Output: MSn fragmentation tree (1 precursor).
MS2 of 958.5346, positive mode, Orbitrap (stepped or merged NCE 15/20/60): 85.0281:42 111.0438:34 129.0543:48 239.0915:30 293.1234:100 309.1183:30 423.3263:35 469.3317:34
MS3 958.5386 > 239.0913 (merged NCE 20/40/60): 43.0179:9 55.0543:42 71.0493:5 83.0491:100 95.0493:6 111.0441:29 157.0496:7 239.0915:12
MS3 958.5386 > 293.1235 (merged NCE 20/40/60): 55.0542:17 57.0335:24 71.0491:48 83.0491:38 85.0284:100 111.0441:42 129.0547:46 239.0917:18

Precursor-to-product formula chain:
C48H80NO18+ -(C36H59NO10)-> C12H21O8+
What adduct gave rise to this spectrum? [M+NH4]+
Deduce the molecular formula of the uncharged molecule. C48H76O18
Canonical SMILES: CC1CCC2(C(=O)O)CCC3(C(=O)O)C(=CCC4C5(C)CCC(OC6OC(CO)C(O)C(OC7OC(C)C(OC8OC(C)C(O)C(O)C8O)C(O)C7O)C6O)C(C)(C)C5CCC43C)C2C1C
